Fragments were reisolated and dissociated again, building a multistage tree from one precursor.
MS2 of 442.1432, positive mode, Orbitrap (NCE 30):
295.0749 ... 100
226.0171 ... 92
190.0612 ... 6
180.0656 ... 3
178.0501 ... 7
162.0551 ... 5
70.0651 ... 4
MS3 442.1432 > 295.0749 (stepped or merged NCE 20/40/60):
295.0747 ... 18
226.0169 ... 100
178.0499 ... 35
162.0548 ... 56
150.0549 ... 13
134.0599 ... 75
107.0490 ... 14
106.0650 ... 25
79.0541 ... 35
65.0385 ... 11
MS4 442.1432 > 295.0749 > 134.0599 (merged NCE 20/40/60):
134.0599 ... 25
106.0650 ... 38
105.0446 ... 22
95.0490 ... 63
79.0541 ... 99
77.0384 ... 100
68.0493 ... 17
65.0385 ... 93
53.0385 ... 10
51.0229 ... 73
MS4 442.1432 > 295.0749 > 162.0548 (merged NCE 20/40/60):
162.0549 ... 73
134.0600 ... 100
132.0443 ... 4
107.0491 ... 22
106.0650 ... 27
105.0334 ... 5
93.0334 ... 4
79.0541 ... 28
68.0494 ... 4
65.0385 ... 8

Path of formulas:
C22H24N3O5S+ -(C9H9NO)-> C13H15N2O4S+ -(C5H7NO3S)-> C8H8NO+
C22H24N3O5S+ -(C9H9NO)-> C13H15N2O4S+ -(C4H7NO2S)-> C9H8NO2+
Adduct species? [M+H]+
What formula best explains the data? C22H23N3O5S
What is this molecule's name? 7-{[2-(2,3-DIHYDRO-1H-INDOLE-1-CARBONYL)PYRROLIDIN-1-YL]SULFONYL}-6-METHYL-3,4-DIHYDRO-2H-1,4-BENZOXAZIN-3-ONE
Propose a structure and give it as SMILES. Cc1cc2c(cc1S(=O)(=O)N1CCCC1C(=O)N1CCc3ccccc31)OCC(=O)N2
